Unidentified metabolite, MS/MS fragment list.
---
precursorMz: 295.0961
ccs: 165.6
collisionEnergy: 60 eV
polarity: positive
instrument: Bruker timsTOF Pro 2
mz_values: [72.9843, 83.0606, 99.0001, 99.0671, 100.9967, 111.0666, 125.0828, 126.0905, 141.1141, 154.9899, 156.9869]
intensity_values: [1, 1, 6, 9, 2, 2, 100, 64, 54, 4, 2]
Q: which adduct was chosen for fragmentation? [M+H]+. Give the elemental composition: C13H15ClN4O2. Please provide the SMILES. CC(C)c1nc(NC(=O)c2c(O)cccc2Cl)n(C)n1.
